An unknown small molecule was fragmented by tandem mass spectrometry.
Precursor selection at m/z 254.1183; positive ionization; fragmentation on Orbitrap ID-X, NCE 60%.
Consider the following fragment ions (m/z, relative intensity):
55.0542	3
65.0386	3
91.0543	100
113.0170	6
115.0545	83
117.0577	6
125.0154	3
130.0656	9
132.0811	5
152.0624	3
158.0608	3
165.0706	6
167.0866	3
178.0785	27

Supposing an [M+H]+ ion, M works out to 254.1183 - 1.0073 = 253.1110 Da.
There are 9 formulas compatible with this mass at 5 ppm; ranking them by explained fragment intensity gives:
C16H15NO2 +2.9 ppm, 96%
C6H13F2N7O2 +4.5 ppm, 96%
C6H16FN7OS -4.3 ppm, 84%
C9H15N7S +0.2 ppm, 83%
Equal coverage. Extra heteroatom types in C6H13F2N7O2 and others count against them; C16H15NO2 stands (+2.9 ppm, RDBE 10).
Working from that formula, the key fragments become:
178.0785 C14H10+, loss of C2H6NO2
130.0656 C9H8N+, loss of C7H8O2
117.0577 C8H7N+, loss of C8H9O2
115.0545 C9H7+, loss of C7H9NO2
91.0543 C7H7+, loss of C9H9NO2; benzyl/tropylium
Product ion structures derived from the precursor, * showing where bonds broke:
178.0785 *C(*)C(c1ccccc1)c1ccccc1
Our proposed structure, O=C1NC(C(c2ccccc2)c2ccccc2)CO1, matches the formula C16H15NO2.
Why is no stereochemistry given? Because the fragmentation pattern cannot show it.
